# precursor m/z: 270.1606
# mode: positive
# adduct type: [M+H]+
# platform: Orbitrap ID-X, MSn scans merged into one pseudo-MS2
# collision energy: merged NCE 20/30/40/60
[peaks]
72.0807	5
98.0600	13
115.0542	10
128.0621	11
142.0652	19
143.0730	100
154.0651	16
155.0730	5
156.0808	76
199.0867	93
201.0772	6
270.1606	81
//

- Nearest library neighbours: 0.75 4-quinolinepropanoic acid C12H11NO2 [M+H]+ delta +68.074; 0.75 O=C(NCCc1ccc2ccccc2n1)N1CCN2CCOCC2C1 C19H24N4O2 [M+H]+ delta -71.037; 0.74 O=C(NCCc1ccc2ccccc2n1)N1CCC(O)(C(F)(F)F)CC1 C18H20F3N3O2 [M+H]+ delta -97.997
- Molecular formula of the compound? C16H19N3O
- Determine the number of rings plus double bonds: 9
- Tentative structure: O=C(NCCc1ccc2ncccc2c1)N1CCCC1
